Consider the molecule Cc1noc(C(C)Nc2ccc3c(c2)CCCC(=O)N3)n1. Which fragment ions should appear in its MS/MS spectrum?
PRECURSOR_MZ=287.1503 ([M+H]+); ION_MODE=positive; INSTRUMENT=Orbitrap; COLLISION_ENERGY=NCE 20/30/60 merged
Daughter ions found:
106.0651 | 4 C7H8N+
117.0573 | 2 C8H7N+
121.0760 | 3 C7H9N2+
130.0651 | 4 C9H8N+
131.0728 | 2 C9H9N+
132.0682 | 3 C8H8N2+
132.0807 | 10 C9H10N+
133.0759 | 2 C8H9N2+
133.0884 | 2 C9H11N+
134.0839 | 3 C8H10N2+
143.0729 | 7 C10H9N+
144.0808 | 3 C10H10N+
147.0916 | 10 C9H11N2+
148.0993 | 8 C9H12N2+
158.0965 | 4 C11H12N+
161.0835 | 3 C10H11NO+
176.0943 | 5 C10H12N2O+
185.1072 | 8 C12H13N2+
203.1177 | 100 C12H15N2O+
287.1502 | 21 C15H19N4O2+
